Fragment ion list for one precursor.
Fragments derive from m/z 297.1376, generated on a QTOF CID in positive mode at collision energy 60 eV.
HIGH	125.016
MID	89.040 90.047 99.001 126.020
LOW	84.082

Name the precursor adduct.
[M+H]+
Molecular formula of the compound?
C15H21ClN2O2
Top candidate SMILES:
C(=O)(COCc1ccccc1Cl)N1CCCC1CNC
